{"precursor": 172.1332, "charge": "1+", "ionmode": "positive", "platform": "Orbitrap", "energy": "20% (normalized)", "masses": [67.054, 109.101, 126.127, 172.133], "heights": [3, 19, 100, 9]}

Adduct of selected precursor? [M+H]+. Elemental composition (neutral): C9H17NO2. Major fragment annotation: 126.127 C8H16N+, 109.101 C8H13+. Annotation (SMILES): CC1CCCC(C(N)C(=O)O)C1.
